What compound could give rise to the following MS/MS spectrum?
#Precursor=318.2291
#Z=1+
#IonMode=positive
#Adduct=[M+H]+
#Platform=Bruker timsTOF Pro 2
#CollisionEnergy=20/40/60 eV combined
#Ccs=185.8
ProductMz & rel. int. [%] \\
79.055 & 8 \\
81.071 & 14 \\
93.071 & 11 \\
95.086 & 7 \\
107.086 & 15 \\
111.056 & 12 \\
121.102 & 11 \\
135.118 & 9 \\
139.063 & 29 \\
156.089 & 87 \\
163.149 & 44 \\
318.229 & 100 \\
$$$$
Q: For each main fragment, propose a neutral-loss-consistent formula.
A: 163.149 C12H19+, 156.089 C5H10N5O+, 139.063 C5H7N4O+
Q: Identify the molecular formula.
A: C17H27N5O
Q: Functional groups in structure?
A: urea
Q: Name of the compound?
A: 1-[1-(adamantan-1-yl)ethyl]-3-(1,5-dimethyl-1H-1,2,3-triazol-4-yl)urea
Q: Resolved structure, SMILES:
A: Cc1c(NC(=O)NC(C)C23CC4CC(CC(C4)C2)C3)nnn1C
